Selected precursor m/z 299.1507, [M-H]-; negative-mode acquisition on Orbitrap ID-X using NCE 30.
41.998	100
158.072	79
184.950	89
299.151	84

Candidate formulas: C16H20N4O2 (-2.2 ppm), C9H17FN10O (+3.0 ppm), C9H20N10S (-4.4 ppm); 13 CHNOPSFCl formulas within 5 ppm
What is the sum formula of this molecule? C16H20N4O2
Proposed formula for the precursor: C16H19N4O2-
Major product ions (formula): 158.072 C9H8N3-, 41.998 CNO-
Indicative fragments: 41.998 = cyanate
What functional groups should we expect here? amide; alcohol; pyridine; pyrazole
Assigned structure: Cn1cc(-c2cncc(C(=O)NC3CCC(O)CC3)c2)cn1
Common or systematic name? 5-(1-methyl-1H-pyrazol-4-yl)-N-[(1r,4r)-4-hydroxycyclohexyl]pyridine-3-carboxamide
